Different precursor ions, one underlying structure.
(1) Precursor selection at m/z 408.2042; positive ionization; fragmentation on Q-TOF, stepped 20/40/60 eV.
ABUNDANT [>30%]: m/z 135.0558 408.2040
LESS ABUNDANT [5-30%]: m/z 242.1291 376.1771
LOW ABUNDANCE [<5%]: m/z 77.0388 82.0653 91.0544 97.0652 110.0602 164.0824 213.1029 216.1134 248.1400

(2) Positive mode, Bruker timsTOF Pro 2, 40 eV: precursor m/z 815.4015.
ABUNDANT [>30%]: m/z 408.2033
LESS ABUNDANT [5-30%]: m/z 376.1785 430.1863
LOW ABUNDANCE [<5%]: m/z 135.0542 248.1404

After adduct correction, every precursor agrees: 407.1969 from 408.2042 as [M+H]+, 407.1971 from 815.4015 as [2M+H]+.
Question: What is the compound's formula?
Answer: C22H25N5O3
Question: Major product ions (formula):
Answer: from the [M+H]+ precursor, 376.1771 C21H22N5O2+; 242.1291 C14H16N3O+; 164.0824 C8H10N3O+; 135.0558 C7H7N2O+; 77.0388 C6H5+
Question: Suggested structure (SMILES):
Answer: c1(Cc2noc(C3(OC)CCN(C(=O)c4n[nH]c5c4CCC5)CC3)n2)ccccc1
